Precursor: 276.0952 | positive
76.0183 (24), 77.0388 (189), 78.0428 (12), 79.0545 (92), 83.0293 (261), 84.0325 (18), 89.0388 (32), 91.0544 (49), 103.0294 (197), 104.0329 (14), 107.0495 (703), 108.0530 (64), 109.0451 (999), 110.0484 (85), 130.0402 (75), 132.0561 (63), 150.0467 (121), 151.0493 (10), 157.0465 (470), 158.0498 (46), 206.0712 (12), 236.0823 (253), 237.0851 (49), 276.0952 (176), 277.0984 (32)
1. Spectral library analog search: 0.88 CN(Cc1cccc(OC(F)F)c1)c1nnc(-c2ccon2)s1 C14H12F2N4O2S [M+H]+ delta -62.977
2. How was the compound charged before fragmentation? [M+H]+
3. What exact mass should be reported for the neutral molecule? 275.0870
4. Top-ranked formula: C14H11F2N3O
5. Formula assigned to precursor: C14H12F2N3O+
6. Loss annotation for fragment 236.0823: F2H2
7. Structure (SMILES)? N#Cc1ccc(NCc2ccccc2OC(F)F)nc1
8. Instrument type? Bruker timsTOF Pro 2
9. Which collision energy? 20/40/60 eV combined
10. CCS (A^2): 159.9
